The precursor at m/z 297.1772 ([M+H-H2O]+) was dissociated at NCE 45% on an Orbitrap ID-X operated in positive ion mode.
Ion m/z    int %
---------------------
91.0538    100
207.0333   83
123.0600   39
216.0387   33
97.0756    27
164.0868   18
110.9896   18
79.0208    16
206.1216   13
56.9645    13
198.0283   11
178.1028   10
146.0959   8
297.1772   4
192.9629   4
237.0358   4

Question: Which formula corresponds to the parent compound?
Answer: C19H23FN2O
Question: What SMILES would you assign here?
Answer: OC(CN1CCN(Cc2ccccc2)CC1)c1ccc(F)cc1
Question: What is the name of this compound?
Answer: 2-(4-benzyl-1-piperazinyl)-1-(4-fluorophenyl)ethanol
